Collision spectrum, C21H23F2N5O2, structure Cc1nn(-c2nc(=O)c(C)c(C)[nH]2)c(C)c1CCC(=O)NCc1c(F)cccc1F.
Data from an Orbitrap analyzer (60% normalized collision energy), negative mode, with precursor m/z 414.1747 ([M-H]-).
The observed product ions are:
pk 41.9980 5 = CNO-, pk 79.0293 7 = C4H3N2-,
pk 93.0137 76 = C6H2F-, pk 95.0606 7 = C5H7N2-,
pk 113.0199 100 = C6H3F2-, pk 120.0557 17,
pk 121.0761 6 = C7H9N2-, pk 137.0397 7,
pk 138.0661 6, pk 146.0713 10 = C8H8N3-,
pk 148.0868 16 = C8H10N3-, pk 149.0270 14,
pk 150.0348 6, pk 188.0814 9 = C10H10N3O-,
pk 215.0921 21 = C11H11N4O-, pk 217.1078 32 = C11H13N4O-,
pk 229.1082 6 = C12H13N4O-, pk 230.1155 9 = C12H14N4O-,
pk 243.1233 12 = C13H15N4O-, pk 270.1340 32 = C14H16N5O-
